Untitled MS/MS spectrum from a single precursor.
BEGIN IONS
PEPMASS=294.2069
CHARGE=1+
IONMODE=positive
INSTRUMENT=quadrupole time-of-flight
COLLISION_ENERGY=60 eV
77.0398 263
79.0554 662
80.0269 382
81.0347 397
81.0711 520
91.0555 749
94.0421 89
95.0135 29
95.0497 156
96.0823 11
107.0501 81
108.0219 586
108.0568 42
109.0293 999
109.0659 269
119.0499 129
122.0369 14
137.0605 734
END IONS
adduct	[M+H]+
formula	C17H27NO3
smiles	CCCc1occc1C(=O)N1CCCC(CO)(C(C)C)C1
name	[3-(propan-2-yl)-1-(2-propylfuran-3-carbonyl)piperidin-3-yl]methanol
